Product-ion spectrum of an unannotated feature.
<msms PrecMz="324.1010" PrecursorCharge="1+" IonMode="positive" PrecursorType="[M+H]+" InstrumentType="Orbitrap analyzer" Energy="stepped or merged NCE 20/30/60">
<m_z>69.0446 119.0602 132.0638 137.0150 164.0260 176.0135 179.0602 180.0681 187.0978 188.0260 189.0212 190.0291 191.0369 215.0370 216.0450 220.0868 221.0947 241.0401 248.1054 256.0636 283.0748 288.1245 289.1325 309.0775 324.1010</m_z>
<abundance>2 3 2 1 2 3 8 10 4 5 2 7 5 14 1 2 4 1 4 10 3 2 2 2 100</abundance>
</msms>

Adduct [M+H]+ -> M = 324.1010 - 1.0073 = 323.0937 Da
My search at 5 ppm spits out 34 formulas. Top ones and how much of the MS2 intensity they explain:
C17H14ClN5 -0.2 ppm, 98%
C12H11F2N7O2 -1.6 ppm, 78%
C13H15FN5O2P -3.1 ppm, 92%
Second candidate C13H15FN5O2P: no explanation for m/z 288.1245. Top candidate C17H14ClN5: C17H14N5+.
We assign C17H14ClN5, which fits the MS/MS peaks best (-0.2 ppm; RDBE = 13).
Main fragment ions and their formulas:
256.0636 C14H11ClN3+, loss of C3H4N2
221.0947 C14H11N3+, loss of C3H4ClN2
The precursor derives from 3-(4-chlorophenyl)-7-(1H-imidazol-1-yl)-2,5-dimethylpyrazolo[1,5-a]pyrimidine (C17H14ClN5), SMILES Cc1cc(-n2ccnc2)n2nc(C)c(-c3ccc(Cl)cc3)c2n1.
